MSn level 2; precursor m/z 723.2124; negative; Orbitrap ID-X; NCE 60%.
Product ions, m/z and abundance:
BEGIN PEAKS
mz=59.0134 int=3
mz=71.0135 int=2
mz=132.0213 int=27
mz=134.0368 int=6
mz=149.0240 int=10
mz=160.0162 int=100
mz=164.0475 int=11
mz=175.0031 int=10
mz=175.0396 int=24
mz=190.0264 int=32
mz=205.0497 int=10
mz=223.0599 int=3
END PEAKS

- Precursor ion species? [M-H]-
- Formula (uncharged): C33H40O18
- Structure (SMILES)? COc1cc(C=CC(=O)OC2C(OC(=O)C=Cc3cc(OC)c(O)c(OC)c3)OC(COC3OC(CO)C(O)C(O)C3O)C(O)C2O)ccc1O
- Give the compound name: 1-Sinapoyl-2-feruloylgentiobiose
- What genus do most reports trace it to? Brassica
